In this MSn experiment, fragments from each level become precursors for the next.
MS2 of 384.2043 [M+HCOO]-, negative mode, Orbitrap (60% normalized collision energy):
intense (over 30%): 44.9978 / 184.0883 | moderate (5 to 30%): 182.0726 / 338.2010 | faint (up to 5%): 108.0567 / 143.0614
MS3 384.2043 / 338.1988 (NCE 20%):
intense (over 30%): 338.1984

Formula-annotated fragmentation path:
C20H26N5O3-, minus CH2O2 gives C19H24N5O-
FORMULA	C19H25N5O
SMILES	Cc1ccc(Nc2cccc(C(=O)NCC3(C)CCNCC3)c2)nn1
